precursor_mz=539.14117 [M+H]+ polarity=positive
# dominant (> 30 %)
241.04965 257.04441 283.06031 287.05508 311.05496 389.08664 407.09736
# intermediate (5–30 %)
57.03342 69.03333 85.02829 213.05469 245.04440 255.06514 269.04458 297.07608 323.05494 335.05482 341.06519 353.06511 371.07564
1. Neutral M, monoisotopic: 538.1323
2. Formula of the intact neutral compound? C24H26O14
3. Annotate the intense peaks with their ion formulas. 407.09736 C19H19O10+, 287.05508 C15H11O6+, 257.04441 C14H9O5+
4. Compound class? Organoheterocyclic compounds / Benzopyrans
5. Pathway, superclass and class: Shikimates and Phenylpropanoids / Xanthones
6. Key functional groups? phenol; alcohol; benzene ring
7. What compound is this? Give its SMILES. O=c1c2cc(O)ccc2oc2cc(O)c(C3OC(CO)C(O)C(O)C3OC3OCC(O)(CO)C3O)c(O)c12
8. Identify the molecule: Sibiricaxanthone B
9. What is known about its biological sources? Polygala sibirica, Polygala tenuifolia
10. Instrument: Orbitrap ID-X, MSn scans merged into one pseudo-MS2
11. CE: merged NCE 15/20/40/60
